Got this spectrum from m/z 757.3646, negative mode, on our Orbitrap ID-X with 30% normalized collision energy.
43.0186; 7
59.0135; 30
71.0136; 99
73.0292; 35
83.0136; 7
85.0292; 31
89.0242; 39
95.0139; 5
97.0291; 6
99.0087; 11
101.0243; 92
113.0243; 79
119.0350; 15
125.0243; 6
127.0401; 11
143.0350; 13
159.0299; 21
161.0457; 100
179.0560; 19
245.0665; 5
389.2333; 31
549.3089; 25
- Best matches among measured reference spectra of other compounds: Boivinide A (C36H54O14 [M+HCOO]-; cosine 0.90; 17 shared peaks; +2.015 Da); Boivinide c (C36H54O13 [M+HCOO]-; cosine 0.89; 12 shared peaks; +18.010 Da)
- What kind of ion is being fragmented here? [M+HCOO]-
- So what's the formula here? C36H56O14
- What's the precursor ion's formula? C37H57O16-
- Superclass/class: Steroids and steroid derivatives / Steroid lactones
- Give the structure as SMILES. COC1C(O)C(C)OC(OC2C(CO)OC(OC3CC(O)C4(C)C(CCC5C4CCC4(C)C(C6=CC(=O)OC6)CCC54O)C3)C(O)C2O)C1O
